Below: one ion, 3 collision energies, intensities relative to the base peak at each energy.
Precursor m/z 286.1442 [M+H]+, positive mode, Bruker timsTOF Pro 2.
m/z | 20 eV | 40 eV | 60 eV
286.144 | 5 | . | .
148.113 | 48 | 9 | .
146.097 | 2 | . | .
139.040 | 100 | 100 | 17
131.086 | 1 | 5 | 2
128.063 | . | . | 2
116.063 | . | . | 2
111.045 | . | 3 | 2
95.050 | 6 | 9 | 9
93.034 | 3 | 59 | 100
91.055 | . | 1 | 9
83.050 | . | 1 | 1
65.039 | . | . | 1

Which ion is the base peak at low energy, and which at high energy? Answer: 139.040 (C7H7O3+) and 93.034 (C6H5O+), respectively.
Fragments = 148.113 C10H14N+; 139.040 C7H7O3+; 93.034 C6H5O+
Formula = C17H19NO3
Smiles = CC(c1ccc(C(=O)O)o1)N1CCC(c2ccccc2)C1
